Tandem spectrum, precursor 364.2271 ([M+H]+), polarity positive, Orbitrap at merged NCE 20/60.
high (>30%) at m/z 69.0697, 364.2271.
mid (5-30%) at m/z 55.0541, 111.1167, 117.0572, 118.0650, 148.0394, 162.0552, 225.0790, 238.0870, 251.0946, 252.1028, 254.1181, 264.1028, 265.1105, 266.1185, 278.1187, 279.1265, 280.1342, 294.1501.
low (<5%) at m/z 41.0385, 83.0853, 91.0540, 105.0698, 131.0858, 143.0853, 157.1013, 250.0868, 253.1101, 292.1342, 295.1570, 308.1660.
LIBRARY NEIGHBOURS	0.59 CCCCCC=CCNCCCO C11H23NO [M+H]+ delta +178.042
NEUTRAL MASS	363.2198
CANDIDATE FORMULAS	C24H29NO2 (0.0 ppm), C15H31FN5O2P (-0.3 ppm), C16H30F5NO2 (+0.4 ppm), C16H31ClFN5O (-0.8 ppm), C17H26FN7O (+4.2 ppm); 14 CHNOPSFCl formulas within 5 ppm
FORMULA	C24H29NO2
PRECURSOR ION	C24H30NO2+
FRAGMENTS	294.1501 C19H20NO2+; 280.1342 C18H18NO2+; 69.0697 C5H9+
RDBE	11
SMILES	Cc1cc2c(cc1C1(c3ccc(C(=O)O)cn3)CC1)C(C)(C)CCC2(C)C
NAME	6-(1-(5,6,7,8-Tetrahydro-3,5,5,8,8-pentamethyl-2-naphthalenyl)cyclopropyl)-3-pyridinecarboxylic acid
